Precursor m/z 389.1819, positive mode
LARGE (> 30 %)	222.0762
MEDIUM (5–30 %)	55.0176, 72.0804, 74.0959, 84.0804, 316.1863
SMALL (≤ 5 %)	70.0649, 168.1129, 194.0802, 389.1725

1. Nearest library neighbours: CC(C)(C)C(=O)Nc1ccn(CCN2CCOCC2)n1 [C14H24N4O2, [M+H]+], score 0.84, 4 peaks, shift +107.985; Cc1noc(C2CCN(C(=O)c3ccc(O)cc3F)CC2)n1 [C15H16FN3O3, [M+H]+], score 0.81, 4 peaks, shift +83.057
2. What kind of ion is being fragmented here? [M+H]+
3. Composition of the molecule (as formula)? C19H24N4O5
4. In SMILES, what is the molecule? C1CCCN(C(=O)CCN2C(=O)C3C4CCC(O4)C3C2=O)C1c1nc(C)no1
5. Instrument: Orbitrap ID-X
6. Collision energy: NCE 30%
